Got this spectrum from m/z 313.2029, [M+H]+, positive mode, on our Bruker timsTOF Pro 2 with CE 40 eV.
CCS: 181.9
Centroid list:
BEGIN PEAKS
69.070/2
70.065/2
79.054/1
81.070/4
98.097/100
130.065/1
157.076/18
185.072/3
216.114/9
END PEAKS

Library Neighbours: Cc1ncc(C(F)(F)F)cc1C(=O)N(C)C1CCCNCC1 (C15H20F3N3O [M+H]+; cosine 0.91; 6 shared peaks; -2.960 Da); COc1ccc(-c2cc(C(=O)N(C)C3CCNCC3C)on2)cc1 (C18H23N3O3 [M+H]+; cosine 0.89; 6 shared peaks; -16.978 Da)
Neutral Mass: 312.1950
Candidate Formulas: C18H24N4O (+2.0 ppm), C18H32S2 (+3.5 ppm), C12H29ClN4O3 (+9.0 ppm); 20 CHNOPSFCl formulas within 10 ppm
Formula: C18H24N4O
Fragments: 216.114 C12H14N3O+, 157.076 C10H9N2+, 98.097 C6H12N+, 81.070 C6H9+
Name: N-(azepan-4-yl)-N-methyl-2-[4-(1H-pyrazol-1-yl)phenyl]acetamide
Smiles: c1(CC(=O)N(C)C2CCCNCC2)ccc(-n2cccn2)cc1
